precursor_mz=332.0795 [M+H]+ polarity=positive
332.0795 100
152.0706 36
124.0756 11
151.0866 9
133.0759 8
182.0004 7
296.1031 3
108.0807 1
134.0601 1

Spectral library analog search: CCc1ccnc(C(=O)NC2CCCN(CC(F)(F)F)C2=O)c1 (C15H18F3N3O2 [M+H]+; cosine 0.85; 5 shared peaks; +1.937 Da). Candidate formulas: C11H19F2NO4S2 (-0.4 ppm), C16H14ClN3O3 (-0.4 ppm), C10H15ClN7O2P (+2.7 ppm), C17H9F4N3 (-3.1 ppm), C9H11ClFN9O2 (+4.2 ppm); 33 CHNOPSFCl formulas within 5 ppm. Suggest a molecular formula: C16H14ClN3O3. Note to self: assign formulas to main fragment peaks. 296.1031 C16H14N3O3+; 182.0004 C8H5ClNO2+; 151.0866 C8H11N2O+; 133.0759 C8H9N2+. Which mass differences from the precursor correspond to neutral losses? ClH (hydrogen chloride) to 296.1031. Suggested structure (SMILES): CCc1ccc(C(=O)NN=Cc2cc3c(cc2Cl)OCO3)nc1. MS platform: Orbitrap ID-X. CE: 20% (normalized).
